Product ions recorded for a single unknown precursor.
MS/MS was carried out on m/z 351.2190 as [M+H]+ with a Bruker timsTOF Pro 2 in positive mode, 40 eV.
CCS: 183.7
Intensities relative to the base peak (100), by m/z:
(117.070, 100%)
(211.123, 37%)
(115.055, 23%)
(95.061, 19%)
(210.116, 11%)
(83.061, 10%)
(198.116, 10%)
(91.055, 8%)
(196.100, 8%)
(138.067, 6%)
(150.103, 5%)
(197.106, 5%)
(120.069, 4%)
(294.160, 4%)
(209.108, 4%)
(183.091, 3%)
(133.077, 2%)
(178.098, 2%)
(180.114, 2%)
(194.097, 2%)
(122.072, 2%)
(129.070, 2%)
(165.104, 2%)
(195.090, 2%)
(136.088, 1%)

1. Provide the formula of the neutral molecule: C21H26N4O
2. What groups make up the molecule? lactam, secondary amine, benzene ring, imidazole
3. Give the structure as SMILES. Cn1ccnc1C1C(NCC=Cc2ccccc2)CCC(=O)N1C1CC1
